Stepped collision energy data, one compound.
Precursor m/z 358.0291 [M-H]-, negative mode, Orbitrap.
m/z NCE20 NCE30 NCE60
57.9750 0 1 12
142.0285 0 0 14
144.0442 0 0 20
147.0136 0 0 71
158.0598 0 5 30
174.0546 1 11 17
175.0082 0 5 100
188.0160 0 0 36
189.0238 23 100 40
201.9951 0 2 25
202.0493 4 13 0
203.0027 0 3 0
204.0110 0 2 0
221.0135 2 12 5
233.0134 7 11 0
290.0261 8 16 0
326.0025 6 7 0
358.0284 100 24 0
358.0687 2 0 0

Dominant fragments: 290.0261 C17H8NO2S-; 202.0493 C11H8NO3-; 201.9951 C10H4NO2S-; 174.0546 C10H8NO2-; 158.0598 C10H8NO-; 144.0442 C9H6NO-; 57.9750 CNS-
Top-ranked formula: C18H14ClNO3S
What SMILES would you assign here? COC(=O)C1C(=O)c2ccccc2N=C1SCc1ccccc1Cl
Any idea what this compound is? methyl 2-{[(2-chlorophenyl)methyl]sulfanyl}-4-oxo-1,4-dihydroquinoline-3-carboxylate
